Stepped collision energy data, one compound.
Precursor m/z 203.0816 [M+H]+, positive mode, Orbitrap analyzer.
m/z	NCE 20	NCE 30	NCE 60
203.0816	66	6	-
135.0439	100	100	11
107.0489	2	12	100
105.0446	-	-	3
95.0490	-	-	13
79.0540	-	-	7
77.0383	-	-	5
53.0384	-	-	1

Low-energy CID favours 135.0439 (C8H7O2+), whereas high-energy CID favours 107.0489 (C7H7O+).
Determine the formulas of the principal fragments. 135.0439 C8H7O2+; 107.0489 C7H7O+; 95.0490 C6H7O+
Formula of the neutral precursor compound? C11H10N2O2
Which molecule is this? 4-(1H-imidazol-1-ylmethyl)benzoic acid
Resolved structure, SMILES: O=C(O)c1ccc(Cn2ccnc2)cc1
